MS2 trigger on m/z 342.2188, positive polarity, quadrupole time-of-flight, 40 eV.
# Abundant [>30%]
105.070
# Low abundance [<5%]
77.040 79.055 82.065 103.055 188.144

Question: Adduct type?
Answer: [M+H]+
Question: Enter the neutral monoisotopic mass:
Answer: 341.2103
Question: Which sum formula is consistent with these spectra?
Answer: C20H27N3O2
Question: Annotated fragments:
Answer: 105.070 C8H9+, 103.055 C8H7+, 77.040 C6H5+
Question: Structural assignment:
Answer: Cc1ccccc1CN1CCC(NC(=O)c2cc(C(C)C)on2)CC1
